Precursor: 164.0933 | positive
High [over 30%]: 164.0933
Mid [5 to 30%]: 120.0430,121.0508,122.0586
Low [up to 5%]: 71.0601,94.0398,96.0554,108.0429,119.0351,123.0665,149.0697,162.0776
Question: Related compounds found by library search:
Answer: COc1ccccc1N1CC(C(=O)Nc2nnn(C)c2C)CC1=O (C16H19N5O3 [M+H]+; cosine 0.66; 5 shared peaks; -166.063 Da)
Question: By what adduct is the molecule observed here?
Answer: [M+H]+
Question: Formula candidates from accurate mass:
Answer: C7H9N5 (+1.4 ppm)
Question: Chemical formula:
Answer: C7H9N5
Question: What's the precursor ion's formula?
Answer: C7H10N5+
Question: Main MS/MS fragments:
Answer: 121.0508 C5H5N4+; 120.0430 C5H4N4+; 119.0351 C5H3N4+
Question: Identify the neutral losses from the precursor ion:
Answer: C2H7N (dimethylamine or ethylamine) to 119.0351
Question: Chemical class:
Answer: Purines and purine derivatives
Question: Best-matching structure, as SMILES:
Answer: CN(C)c1ncnc2nc[nH]c12
Question: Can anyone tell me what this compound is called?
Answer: 6-dimethylaminopurine
Question: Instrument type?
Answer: Orbitrap ID-X
Question: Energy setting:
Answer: merged NCE 20/45/60
